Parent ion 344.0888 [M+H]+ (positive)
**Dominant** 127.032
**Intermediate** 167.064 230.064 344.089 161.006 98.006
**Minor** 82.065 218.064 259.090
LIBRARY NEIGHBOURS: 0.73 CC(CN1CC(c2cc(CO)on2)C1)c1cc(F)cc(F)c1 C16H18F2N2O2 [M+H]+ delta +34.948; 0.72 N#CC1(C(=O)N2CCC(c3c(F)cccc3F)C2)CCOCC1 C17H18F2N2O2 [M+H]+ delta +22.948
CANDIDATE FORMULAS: C17H17N3OS2 (+0.6 ppm), C12H9F4N7O (+3.1 ppm), C12H17F4N3S2 (+4.4 ppm), C13H17ClF3NO4 (+5.0 ppm); 42 CHNOPSFCl formulas within 5 ppm
FORMULA: C17H17N3OS2
FRAGMENTS: 230.064 C13H12NOS+; 167.064 C8H11N2S+; 127.032 C5H7N2S+
GROUPS: amide; tertiary amine; benzene ring; thiophene; thiazole
SMILES: O=C(NCC1CCN1Cc1nccs1)c1csc2ccccc12
INSTRUMENT: Orbitrap ID-X
COLLISION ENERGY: NCE 20%
